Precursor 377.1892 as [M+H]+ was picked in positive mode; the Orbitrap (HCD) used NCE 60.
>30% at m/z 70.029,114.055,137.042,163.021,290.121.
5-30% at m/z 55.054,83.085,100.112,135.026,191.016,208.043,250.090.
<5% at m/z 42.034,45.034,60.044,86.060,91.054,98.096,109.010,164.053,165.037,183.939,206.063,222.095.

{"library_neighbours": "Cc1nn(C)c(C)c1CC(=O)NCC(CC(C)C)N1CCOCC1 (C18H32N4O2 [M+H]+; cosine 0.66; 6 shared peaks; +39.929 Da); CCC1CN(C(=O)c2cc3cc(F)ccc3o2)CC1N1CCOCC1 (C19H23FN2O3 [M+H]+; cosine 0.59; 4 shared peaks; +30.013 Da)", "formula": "C20H28N2O3S", "fragments": "290.121 C16H20NO2S+, 163.021 C9H7OS+, 137.042 C8H9S+, 114.055 C5H8NO2+, 70.029 C3H4NO+", "name": "N-CYCLOHEXYL-2-(MORPHOLINE-4-CARBONYL)-4,5,6,7-TETRAHYDRO-1-BENZOTHIOPHENE-5-CARBOXAMIDE", "smiles": "O=C(NC1CCCCC1)C1CCc2sc(C(=O)N3CCOCC3)cc2C1"}
